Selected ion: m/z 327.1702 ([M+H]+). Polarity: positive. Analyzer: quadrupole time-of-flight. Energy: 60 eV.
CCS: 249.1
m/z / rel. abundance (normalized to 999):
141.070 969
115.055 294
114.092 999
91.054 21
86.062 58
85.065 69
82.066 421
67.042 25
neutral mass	326.1630
fragments	141.070 C11H9+, 114.092 C6H12NO+, 86.062 C4H8NO+, 85.065 C5H9O+, 82.066 C5H8N+
formula	C19H22N2O3
rdbe	10
smiles	COCC1(C(N)=O)CCCN1C(=O)Cc1cccc2ccccc12
